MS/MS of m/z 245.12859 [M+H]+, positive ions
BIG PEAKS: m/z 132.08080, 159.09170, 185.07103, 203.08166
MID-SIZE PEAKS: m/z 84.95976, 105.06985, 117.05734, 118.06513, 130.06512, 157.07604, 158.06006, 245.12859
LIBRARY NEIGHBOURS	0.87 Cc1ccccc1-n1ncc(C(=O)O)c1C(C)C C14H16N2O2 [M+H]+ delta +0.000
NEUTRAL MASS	244.1212
FORMULA	C14H16N2O2
FRAGMENTS	203.08166 C11H11N2O2+, 185.07103 C11H9N2O+, 159.09170 C10H11N2+
NEUTRAL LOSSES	C3H6 (propene) to 203.08166
SMILES	Cc1ccc(-n2ncc(C(=O)O)c2C(C)C)cc1
INSTRUMENT	Orbitrap ID-X
COLLISION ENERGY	NCE 45
